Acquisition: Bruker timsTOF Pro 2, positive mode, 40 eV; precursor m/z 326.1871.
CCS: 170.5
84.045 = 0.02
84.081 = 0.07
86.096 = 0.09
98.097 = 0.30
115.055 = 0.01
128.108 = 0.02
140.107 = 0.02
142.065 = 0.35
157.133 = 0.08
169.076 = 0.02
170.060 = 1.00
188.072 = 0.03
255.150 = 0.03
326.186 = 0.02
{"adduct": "[M+H]+", "neutral_mass": "325.1790", "formula": "C19H23N3O2", "groups": "amide; lactam; benzene ring; pyridine", "smiles": "C1CN(C(=O)Cc2ccc3cccnc3c2)CCCCCNC1=O"}
